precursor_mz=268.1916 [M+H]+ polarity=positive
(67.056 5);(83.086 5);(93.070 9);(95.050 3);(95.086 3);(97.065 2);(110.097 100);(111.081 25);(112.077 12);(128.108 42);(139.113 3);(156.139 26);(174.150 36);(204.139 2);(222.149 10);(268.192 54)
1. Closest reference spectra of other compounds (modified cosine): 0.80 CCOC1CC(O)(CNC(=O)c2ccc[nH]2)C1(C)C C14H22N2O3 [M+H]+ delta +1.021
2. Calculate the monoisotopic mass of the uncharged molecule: 267.1834
3. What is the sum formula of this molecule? C15H25NO3
4. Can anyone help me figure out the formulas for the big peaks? 174.150 C9H20NO2+; 128.108 C7H14NO+; 110.097 C7H12N+
5. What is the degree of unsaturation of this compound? 4
6. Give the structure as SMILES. CCOC1CC(CO)(NC(=O)C2CC=CC2)C1(C)C
7. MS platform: Bruker timsTOF Pro 2
8. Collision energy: 20 eV
